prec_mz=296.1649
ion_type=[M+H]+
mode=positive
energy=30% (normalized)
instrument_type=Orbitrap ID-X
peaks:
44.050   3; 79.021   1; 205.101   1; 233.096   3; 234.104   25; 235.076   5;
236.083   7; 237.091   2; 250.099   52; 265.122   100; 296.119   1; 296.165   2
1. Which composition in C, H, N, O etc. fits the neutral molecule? C19H21NO2
2. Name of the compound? Nuciferine
3. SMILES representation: COc1cc2c3c(c1OC)-c1ccccc1CC3N(C)CC2
4. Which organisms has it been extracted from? Nelumbo nucifera, Colubrina faralaotra, Liriodendron tulipifera, Ziziphus jujuba and others
